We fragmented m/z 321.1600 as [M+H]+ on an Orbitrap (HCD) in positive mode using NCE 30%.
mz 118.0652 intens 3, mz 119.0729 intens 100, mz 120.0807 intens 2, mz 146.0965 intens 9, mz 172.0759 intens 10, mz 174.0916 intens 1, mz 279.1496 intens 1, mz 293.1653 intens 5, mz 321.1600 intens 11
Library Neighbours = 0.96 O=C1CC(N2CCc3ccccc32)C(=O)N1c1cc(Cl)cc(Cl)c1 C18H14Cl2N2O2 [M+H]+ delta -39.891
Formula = C20H20N2O2
Fragments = 293.1653 C19H21N2O+; 172.0759 C11H10NO+; 146.0965 C10H12N+; 119.0729 C8H9N+; 118.0652 C8H8N+
Groups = imide, aniline nitrogen, benzene ring
Smiles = CCc1ccccc1N1C(=O)CC(N2CCc3ccccc32)C1=O
